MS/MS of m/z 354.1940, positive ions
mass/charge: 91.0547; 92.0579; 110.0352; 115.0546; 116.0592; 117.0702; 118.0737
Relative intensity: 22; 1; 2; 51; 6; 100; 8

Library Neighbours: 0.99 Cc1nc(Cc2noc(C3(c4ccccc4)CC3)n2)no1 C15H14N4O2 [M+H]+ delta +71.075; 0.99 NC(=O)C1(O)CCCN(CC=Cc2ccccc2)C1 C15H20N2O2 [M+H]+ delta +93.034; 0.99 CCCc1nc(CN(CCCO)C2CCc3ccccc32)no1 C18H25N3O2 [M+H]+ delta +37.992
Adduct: [M+H]+
Neutral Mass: 353.1852
Formula: C19H23N5O2
Smiles: NC(=O)c1ncn(C2CCN(C(=O)C3(c4ccccc4)CC3)CC2)c1N
Instrument: Bruker timsTOF Pro 2
Collision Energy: 60 eV
Ccs: 182.4
